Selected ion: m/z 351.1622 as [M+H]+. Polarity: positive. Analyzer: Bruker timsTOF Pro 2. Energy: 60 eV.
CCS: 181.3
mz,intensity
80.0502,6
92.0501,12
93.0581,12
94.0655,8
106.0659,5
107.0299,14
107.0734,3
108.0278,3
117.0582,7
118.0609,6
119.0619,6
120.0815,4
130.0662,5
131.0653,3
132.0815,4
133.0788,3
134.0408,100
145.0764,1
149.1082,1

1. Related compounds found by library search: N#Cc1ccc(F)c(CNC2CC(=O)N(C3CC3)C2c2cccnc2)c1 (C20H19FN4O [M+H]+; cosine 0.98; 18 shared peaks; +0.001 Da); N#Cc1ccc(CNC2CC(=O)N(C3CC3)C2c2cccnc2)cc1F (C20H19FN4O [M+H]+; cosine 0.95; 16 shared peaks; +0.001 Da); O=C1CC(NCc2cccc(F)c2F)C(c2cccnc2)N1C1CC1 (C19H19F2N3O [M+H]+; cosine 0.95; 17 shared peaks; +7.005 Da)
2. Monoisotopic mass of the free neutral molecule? 350.1543
3. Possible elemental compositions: C19H26O4S (-0.7 ppm), C20H19FN4O (+1.8 ppm), C11H26Cl2F2N6 (-4.2 ppm); 63 CHNOPSFCl formulas within 10 ppm
4. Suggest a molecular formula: C20H19FN4O
5. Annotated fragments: 134.0408 C8H5FN+, 107.0299 C7H4F+, 94.0655 C6H8N+
6. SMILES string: C1C(=O)N(C2CC2)C(c2cccnc2)C1NCc1ccc(F)c(C#N)c1
7. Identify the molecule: 5-({[(2S,3R)-1-cyclopropyl-5-oxo-2-(pyridin-3-yl)pyrrolidin-3-yl]amino}methyl)-2-fluorobenzonitrile
